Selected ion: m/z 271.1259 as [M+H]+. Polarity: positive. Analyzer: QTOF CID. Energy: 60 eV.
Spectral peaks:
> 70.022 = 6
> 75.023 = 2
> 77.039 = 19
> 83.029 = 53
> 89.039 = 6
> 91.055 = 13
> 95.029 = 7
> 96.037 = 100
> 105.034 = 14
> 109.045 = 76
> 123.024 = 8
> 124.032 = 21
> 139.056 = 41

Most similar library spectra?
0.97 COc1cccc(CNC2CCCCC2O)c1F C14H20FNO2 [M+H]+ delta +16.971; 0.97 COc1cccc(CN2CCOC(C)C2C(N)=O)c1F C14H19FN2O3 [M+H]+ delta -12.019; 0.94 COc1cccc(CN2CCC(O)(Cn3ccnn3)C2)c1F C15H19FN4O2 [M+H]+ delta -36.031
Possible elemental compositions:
C6H16F2N8S (-0.2 ppm), C8H14N8O3 (-1.0 ppm), C13H16F2N2O2 (+2.4 ppm), C8H17ClF2N6 (+5.5 ppm), C9H23N2O3PS (+7.1 ppm); 20 CHNOPSFCl formulas within 10 ppm
Provide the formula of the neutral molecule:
C13H16F2N2O2
Which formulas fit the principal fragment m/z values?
124.032 C7H5FO+; 123.024 C7H4FO+; 109.045 C7H6F+; 105.034 C7H5O+; 96.037 C6H5F+; 91.055 C7H7+; 83.029 C5H4F+; 77.039 C6H5+
Diagnostic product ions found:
109.045 = fluorobenzyl, 91.055 = benzyl/tropylium, 77.039 = phenyl
Putative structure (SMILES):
COc1cccc(CN2CC(F)CC2C(N)=O)c1F
